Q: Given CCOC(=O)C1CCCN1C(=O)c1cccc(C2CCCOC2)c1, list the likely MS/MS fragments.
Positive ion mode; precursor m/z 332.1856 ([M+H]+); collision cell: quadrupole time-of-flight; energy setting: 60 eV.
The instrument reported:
medium (5-30%) at m/z 71.0500	79.0551	103.0547	115.0547	117.0703	131.0861	145.0653.
large (30-100%) at m/z 91.0546	105.0704	119.0498	128.0626	189.0919.
CCS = 182.4
